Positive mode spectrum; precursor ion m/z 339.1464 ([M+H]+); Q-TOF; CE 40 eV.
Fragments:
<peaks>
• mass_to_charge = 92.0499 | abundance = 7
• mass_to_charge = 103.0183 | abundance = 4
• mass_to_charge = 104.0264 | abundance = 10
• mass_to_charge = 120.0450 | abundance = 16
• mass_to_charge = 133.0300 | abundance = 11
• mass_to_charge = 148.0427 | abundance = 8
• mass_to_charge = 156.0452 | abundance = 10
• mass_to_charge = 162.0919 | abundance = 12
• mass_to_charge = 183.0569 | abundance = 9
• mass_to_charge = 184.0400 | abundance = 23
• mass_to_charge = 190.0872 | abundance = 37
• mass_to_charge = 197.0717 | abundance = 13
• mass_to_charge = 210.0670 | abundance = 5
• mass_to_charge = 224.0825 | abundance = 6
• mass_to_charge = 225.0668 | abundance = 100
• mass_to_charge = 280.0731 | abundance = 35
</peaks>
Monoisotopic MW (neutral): 338.1379
Assigned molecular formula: C18H18N4O3
Identify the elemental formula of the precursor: C18H19N4O3+
RDBE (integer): 12
Annotated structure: CCCNC(=O)c1cccc(C(=O)Nc2cnc3onc(C)c3c2)c1
